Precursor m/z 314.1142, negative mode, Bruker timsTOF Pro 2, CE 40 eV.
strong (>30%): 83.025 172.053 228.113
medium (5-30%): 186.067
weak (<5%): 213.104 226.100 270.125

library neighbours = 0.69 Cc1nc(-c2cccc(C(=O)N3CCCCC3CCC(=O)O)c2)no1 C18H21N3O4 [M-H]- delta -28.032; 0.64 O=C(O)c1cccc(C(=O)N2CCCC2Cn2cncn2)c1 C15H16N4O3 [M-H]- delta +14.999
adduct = [M-H]-
formula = C16H17N3O4
precursor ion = C16H16N3O4-
fragments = 228.113 C13H14N3O-; 226.100 C13H12N3O-; 186.067 C10H8N3O-; 172.053 C9H6N3O-; 83.025 C3H3N2O-
groups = carboxylic acid; amide; benzene ring; piperidine
smiles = Cc1nc(-c2cccc(C(=O)N3CCCC(C(=O)O)C3)c2)no1
